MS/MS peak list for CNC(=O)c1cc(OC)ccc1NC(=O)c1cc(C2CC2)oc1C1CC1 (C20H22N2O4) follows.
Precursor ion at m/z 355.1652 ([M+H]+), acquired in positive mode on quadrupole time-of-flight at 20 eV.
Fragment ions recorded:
- big peaks: 324.144, 324.121
- mid-size peaks: 256.096, 223.038
Collision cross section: 268.8
